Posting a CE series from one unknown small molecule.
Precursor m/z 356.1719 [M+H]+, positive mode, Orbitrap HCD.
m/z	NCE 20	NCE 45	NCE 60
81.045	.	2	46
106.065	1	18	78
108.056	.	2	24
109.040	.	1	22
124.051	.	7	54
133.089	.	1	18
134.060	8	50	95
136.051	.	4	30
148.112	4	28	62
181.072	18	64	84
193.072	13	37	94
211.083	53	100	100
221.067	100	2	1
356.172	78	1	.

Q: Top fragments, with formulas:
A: 221.067 C9H9N4O3+, 193.072 C8H9N4O2+, 181.072 C7H9N4O2+, 148.112 C10H14N+, 134.060 C8H8NO+, 133.089 C9H11N+, 106.065 C7H8N+
Q: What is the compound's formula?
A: C18H21N5O3
Q: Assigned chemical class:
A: Imidazopyrimidines / Purines and purine derivatives
Q: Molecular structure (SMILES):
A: C(C(=O)Nc1ccc(C(C)C)cc1)n1cnc2c1c(=O)n(C)c(=O)n2C
